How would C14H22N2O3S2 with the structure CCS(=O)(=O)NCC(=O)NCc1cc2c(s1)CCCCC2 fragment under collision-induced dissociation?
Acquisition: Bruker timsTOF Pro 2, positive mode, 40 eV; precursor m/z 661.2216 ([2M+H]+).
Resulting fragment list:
165.0733 [100] 166.0784 [54] 244.1049 [39] 99.1057 [5] 133.1198 [5]
CCS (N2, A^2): 235.8
